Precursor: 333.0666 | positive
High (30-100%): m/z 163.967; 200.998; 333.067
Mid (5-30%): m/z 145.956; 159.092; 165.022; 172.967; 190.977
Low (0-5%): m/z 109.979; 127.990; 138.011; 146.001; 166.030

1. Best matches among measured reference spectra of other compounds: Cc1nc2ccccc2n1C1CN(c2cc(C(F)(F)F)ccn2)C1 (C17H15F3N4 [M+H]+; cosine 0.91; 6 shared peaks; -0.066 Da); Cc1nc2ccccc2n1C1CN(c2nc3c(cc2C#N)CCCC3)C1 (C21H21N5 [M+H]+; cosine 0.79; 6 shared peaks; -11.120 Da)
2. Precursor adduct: [M+H]+
3. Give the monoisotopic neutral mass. 332.0596
4. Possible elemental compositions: C11H19ClFO6P (+0.4 ppm), C16H14Cl2N4 (-0.7 ppm), C9H15F2N2O7P (+2.5 ppm); 53 CHNOPSFCl formulas within 5 ppm
5. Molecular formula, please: C16H14Cl2N4
6. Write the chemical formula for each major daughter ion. 200.998 C8H7Cl2N2+, 172.967 C6H3Cl2N2+, 159.092 C10H11N2+
7. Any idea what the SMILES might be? C1C(n2c(C)nc3ccccc32)CN1c1ncc(Cl)cc1Cl
8. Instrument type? Orbitrap ID-X
9. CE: NCE 20/30/60 merged
